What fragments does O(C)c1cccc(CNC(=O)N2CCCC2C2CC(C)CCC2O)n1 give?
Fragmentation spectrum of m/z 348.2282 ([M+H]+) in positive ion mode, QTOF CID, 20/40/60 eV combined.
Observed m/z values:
- 77.0394 (7)
- 79.0551 (6)
- 94.0658 (6)
- 107.0371 (5)
- 114.0558 (12)
- 122.0608 (98)
- 139.0875 (9)
- 165.0667 (100)
- 166.1599 (32)
- 184.1703 (100)
- 330.2185 (5)
- 348.2292 (52)
